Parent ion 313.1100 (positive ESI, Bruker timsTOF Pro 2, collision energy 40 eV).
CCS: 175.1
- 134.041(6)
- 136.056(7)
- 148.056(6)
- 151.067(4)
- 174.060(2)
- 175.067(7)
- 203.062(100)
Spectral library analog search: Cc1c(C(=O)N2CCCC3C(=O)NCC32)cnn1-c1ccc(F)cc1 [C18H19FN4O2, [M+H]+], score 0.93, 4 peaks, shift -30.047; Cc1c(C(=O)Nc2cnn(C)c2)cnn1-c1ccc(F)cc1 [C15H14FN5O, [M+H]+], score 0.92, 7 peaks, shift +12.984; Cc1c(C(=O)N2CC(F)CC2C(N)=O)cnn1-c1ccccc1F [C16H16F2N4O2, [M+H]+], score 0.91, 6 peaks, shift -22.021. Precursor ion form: [M+H]+. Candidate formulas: C10H18ClF5N2O (-0.2 ppm), C9H13FN10S (-0.7 ppm), C16H13FN4O2 (+1.5 ppm), C13H19F3O3S (+6.5 ppm), C19H20S2 (+6.7 ppm); 50 CHNOPSFCl formulas within 10 ppm. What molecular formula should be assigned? C16H13FN4O2. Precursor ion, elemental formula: C16H14FN4O2+. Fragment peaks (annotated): 203.062 C11H8FN2O+; 175.067 C10H8FN2+. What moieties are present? amide, benzene ring, pyridine, pyrazole, aryl fluoride. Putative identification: 1-(4-fluorophenyl)-N-(2-hydroxypyridin-3-yl)-5-methyl-1H-pyrazole-4-carboxamide. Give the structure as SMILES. Cc1c(C(=O)Nc2cccnc2O)cnn1-c1ccc(F)cc1.
